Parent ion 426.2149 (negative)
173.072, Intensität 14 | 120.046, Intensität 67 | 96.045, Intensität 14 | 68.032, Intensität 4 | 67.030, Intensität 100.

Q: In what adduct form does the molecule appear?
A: [M+HCOO]-
Q: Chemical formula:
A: C21H27N5O2
Q: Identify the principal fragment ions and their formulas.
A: 173.072 C10H9N2O-, 120.046 C7H6NO-, 96.045 C5H6NO-, 67.030 C3H3N2-
Q: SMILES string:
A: O=C(NC1CCN(C(=O)c2ccccc2)CC1)N1CCC(n2ccnc2)CC1
Q: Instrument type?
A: Bruker timsTOF Pro 2
Q: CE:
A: 60 eV
Q: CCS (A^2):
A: 212.3
